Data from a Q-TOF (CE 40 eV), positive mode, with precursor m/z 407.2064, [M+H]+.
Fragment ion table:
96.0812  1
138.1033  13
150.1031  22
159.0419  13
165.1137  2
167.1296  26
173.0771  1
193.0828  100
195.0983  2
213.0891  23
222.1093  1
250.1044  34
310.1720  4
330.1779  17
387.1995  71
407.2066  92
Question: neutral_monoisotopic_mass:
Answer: 406.1980
Question: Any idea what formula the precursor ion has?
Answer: C21H26F3N4O+
Question: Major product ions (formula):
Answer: 387.1995 C21H25F2N4O+, 250.1044 C14H14F2NO+, 213.0891 C12H12F3+, 193.0828 C12H11F2+, 167.1296 C8H15N4+, 159.0419 C8H6F3+, 150.1031 C8H12N3+
Question: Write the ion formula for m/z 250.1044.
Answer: C14H14F2NO+
Question: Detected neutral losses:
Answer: FH (hydrogen fluoride) to 387.1995
Question: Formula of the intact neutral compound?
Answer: C21H25F3N4O
Question: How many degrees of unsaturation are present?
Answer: 10
Question: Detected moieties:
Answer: amide; benzene ring; trifluoromethyl
Question: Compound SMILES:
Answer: c1cc(C(F)(F)F)cc(C2(C(=O)NCc3nnc4n3CCCCC4)CCCC2)c1
